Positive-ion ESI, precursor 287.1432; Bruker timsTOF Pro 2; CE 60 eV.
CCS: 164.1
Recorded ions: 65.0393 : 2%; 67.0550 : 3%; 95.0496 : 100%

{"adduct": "[M+H]+", "formula": "C13H22N2O3S", "fragments": "95.0496 C6H7O+, 67.0550 C5H7+", "smiles": "CCS(=O)(=O)NC1CCN(Cc2ccc(C)o2)CC1"}
